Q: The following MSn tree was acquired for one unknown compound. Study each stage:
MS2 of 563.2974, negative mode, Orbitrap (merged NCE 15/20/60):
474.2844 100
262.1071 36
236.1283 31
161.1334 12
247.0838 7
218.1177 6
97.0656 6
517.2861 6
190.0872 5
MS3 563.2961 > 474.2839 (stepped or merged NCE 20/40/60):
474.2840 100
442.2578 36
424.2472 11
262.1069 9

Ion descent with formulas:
C29H43N2O9- -(C2H3NO3)-> C27H40NO6-
adduct	[M+HCOO]-
formula	C28H42N2O7
class	Phenylpropanoids and polyketides / Macrolactams
smiles	COC1CCC=C(C)C(=O)Nc2cc(O)cc(c2)CC(C)CC(OC)C(O)C(C)C=C(C)C1OC(N)=O
